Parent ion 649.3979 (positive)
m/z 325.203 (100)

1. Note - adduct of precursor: [2M+H]+
2. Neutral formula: C19H24N4O
3. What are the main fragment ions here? 325.203 C19H25N4O+
4. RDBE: 10
5. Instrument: Bruker timsTOF Pro 2
6. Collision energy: 20 eV
7. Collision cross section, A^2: 249.7
